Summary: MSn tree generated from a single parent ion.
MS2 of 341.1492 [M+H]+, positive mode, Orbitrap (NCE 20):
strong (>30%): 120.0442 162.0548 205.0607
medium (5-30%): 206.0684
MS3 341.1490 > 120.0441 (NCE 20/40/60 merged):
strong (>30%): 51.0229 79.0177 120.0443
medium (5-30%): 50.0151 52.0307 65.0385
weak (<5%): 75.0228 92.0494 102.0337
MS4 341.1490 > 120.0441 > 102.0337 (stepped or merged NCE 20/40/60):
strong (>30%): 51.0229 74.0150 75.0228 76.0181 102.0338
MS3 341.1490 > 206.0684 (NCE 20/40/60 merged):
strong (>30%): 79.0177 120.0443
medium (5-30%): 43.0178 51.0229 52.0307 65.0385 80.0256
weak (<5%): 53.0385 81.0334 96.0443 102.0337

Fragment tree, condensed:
C19H21N2O4+ -(C9H11O)-> C10H10N2O3+
FORMULA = C19H20N2O4
SMILES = CCCc1ccc(OCc2ccc(C(=O)Nc3cc(C)on3)o2)cc1
